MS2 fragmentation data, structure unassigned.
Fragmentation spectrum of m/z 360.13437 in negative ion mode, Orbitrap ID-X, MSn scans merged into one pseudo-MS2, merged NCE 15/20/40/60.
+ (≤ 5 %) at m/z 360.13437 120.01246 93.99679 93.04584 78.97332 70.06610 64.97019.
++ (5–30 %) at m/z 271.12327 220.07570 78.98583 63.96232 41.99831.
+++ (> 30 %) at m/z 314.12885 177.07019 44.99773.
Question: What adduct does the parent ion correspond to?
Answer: [M+HCOO]-
Question: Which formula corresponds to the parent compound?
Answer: C12H21N5O3S
Question: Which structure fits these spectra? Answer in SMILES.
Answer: Cc1[nH]ncc1CNC(=O)N1CCCN(S(C)(=O)=O)CC1
